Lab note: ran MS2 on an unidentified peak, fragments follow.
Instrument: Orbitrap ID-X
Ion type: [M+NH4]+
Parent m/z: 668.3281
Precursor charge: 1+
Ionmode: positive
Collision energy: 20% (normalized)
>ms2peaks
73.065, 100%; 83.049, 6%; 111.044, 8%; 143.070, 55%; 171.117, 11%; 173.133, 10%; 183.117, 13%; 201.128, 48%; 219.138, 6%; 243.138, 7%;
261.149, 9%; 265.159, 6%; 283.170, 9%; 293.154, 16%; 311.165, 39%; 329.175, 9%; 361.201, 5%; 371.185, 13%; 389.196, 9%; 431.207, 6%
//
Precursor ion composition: C33H50NO13+
Base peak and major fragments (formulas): 371.185 C22H27O5+, 329.175 C20H25O4+, 311.165 C20H23O3+, 201.128 C14H17O+, 173.133 C13H17+, 171.117 C13H15+, 143.070 C7H11O3+, 73.065 C4H9O+
Identify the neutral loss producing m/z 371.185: C11H23NO8
What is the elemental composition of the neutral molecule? C33H46O13
To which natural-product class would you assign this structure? Terpenoids; Diterpenoids; Colensane and Clerodane diterpenoids
Which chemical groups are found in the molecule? ester; epoxide
Substance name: Clerodendrin b acetate
Canonical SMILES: CCC(C)(OC(C)=O)C(=O)OC1C(OC(C)=O)CC2C(C)(C3CC4C=COC4O3)C(C)CC(OC(C)=O)C2(COC(C)=O)C12CO2
